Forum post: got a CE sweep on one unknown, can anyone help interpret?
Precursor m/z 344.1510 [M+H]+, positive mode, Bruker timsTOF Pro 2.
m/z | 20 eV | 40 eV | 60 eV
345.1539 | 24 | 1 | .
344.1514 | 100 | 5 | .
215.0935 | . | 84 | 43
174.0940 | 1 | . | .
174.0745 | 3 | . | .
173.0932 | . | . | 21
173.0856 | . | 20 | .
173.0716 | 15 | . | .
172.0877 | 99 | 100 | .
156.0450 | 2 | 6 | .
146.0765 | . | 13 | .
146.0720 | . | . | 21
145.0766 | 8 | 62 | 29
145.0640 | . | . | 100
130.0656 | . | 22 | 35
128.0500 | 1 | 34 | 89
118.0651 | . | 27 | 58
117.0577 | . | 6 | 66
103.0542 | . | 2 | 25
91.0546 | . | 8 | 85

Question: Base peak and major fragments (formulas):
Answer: 215.0935 C11H11N4O+; 173.0716 C10H9N2O+; 172.0877 C10H10N3+; 146.0720 C8H8N3+; 145.0766 C9H9N2+; 130.0656 C9H8N+; 128.0500 C9H6N+; 118.0651 C8H8N+
Question: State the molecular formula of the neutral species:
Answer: C20H17N5O
Question: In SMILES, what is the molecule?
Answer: CC(NC(=O)c1ccc2ccccc2n1)c1ccc(-n2cncn2)cc1
